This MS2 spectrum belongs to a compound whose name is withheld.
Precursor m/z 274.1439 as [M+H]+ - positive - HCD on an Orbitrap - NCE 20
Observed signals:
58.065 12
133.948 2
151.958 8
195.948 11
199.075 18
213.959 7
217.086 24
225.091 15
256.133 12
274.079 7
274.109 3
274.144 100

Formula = C16H19NO3
Smiles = CN1CCC23C=CC(O)CC2Oc2c(O)ccc(c23)C1
Name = Sanguinine
